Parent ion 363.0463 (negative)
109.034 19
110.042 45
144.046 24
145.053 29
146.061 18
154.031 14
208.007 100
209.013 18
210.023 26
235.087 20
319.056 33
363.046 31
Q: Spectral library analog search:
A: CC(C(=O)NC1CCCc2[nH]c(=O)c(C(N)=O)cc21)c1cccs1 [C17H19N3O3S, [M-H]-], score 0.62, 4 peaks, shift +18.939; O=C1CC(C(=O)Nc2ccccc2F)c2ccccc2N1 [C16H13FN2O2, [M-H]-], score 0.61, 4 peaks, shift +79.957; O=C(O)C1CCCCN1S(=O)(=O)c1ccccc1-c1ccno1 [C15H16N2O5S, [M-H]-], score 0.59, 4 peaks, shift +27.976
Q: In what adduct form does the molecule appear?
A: [M-H]-
Q: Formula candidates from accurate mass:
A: C11H16F3O8P (+0.2 ppm), C16H13FN2O5S (+1.8 ppm), C8H12ClF3N6O5 (+7.1 ppm), C11H17Cl2F3N4S (+9.0 ppm); 159 CHNOPSFCl formulas within 10 ppm
Q: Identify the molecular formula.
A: C16H13FN2O5S
Q: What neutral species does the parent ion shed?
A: CO2 (carbon dioxide) to 319.056
Q: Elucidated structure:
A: O=C1CCc2cc(S(=O)(=O)Nc3cc(C(=O)O)ccc3F)ccc2N1
Q: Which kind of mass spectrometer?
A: Bruker timsTOF Pro 2
Q: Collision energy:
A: 40 eV
Q: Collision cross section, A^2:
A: 181.0
